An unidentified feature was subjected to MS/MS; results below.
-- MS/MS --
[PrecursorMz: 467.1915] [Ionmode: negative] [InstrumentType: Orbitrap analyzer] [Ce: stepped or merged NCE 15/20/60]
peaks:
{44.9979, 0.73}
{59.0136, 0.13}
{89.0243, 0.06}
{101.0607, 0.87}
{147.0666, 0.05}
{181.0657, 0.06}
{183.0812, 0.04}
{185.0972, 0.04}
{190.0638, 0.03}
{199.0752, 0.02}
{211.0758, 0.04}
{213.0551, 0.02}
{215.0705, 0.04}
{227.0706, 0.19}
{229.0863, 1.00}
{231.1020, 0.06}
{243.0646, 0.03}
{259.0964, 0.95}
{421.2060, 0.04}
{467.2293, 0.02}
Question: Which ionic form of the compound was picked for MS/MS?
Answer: [M+HCOO]-
Question: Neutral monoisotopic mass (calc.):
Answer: 422.1941
Question: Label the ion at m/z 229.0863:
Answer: C14H13O3-
Question: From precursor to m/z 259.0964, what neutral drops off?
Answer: C8H16O6
Question: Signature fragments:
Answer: 59.0136 = acetate or sugar cross-ring ion
Question: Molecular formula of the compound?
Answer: C22H30O8
Question: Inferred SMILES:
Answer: C=C1C(=O)OC2C=C(CO)CCC=C(CO)C(OC(C)=O)C(OC(=O)C(C)CC)C12
Question: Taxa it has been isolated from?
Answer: Acanthospermum hispidum
